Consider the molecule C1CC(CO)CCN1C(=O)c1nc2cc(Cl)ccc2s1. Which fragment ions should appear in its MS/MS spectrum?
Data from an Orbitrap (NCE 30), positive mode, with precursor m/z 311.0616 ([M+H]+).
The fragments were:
- s [>30%]: 81.070 [C6H9+] 98.096 [C6H12N+] 142.086 [C7H12NO2+] 213.972
- m [5-30%]: 69.070 [C5H9+] 79.021 99.080 [C6H11O+] 124.076 [C7H10NO+] 169.983 [C7H5ClNS+] 224.988 [C9H6ClN2OS+] 239.004 [C10H8ClN2OS+] 293.051 [C14H14ClN2OS+] 311.061 [C14H16ClN2O2S+]
